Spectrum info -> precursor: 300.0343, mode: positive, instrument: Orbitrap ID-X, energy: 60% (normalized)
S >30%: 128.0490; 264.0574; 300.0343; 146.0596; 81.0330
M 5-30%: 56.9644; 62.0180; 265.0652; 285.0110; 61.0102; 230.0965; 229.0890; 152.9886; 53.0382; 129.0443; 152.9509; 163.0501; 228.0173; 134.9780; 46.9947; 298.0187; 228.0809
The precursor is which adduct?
[M+H-H2O]+
Possible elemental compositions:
C17H13Cl2NO (+0.5 ppm), C13H8FN5O2S (-2.2 ppm), C11H2F3N9 (-3.0 ppm), C8H17ClN3O4PS (+3.1 ppm); 33 CHNOPSFCl formulas within 5 ppm
Write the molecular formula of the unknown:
C17H13Cl2NO
Resolved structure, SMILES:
OC(Cc1ccc2ccccc2n1)c1ccc(Cl)c(Cl)c1
Assigned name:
1-(3,4-dichlorophenyl)-2-(2-quinolinyl)ethanol
